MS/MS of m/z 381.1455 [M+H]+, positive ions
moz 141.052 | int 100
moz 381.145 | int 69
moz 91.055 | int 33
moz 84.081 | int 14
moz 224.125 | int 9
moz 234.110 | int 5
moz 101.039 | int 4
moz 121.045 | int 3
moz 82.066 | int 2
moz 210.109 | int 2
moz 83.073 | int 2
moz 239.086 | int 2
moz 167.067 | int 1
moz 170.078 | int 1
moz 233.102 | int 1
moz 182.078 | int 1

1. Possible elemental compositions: C19H22F2N2O2S (+3.2 ppm), C21H20F4O2 (-4.5 ppm), C16H24Cl2F2N4 (+9.5 ppm), C17H21F5N2S (+9.6 ppm); 122 CHNOPSFCl formulas within 10 ppm
2. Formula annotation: C19H22F2N2O2S
3. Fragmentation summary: 224.125 C13H16F2N+; 141.052 C8H7F2+; 84.081 C5H10N+
4. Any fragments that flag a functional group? 84.081 = tetrahydropyridinium (piperidine type)
5. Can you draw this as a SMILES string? O=S(=O)(Nc1ccccc1)C1CCCN(Cc2ccc(C(F)F)cc2)C1
6. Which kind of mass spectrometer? Bruker timsTOF Pro 2
7. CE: stepped 20/40/60 eV
8. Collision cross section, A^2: 190.5
